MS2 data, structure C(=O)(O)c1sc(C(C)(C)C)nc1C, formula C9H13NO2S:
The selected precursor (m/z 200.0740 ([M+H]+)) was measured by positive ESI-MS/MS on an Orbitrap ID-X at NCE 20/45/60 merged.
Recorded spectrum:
strong (>30%): 200.074
medium (5-30%): 44.979 57.070 73.010 100.021 144.011 170.027 184.043 185.050
